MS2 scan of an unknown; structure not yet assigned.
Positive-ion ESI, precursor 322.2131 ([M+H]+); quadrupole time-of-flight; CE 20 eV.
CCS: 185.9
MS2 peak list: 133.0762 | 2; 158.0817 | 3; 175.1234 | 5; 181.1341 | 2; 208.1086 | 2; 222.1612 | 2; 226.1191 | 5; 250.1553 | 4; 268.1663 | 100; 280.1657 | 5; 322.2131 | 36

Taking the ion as [M+H]+, the neutral mass is 322.2131 - 1.0073 = 321.2058 Da.
Even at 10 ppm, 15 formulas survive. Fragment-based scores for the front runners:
C10H27N9OS -0.3 ppm, 95%
C17H27N3O3 +1.8 ppm, 100%
C15H32NO4P -3.3 ppm, 100%
C16H32ClNO3 -3.9 ppm, 97%
C10H24FN9O2 +6.6 ppm, 97%
Tied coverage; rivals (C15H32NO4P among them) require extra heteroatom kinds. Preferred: C17H27N3O3, +1.8 ppm, RDBE 6.
Fragment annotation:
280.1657 C14H22N3O3+, loss of propene (C3H6)
268.1663 C13H22N3O3+, loss of C4H6
250.1553 C13H20N3O2+, loss of C4H8O
226.1191 C10H16N3O3+, loss of C7H12
175.1234 C11H15N2+, loss of C6H13NO3
Verdict: CC(C)n1cc(C2CN(C(=O)COCC3CC3)CC2CO)cn1 (formula C17H27N3O3).
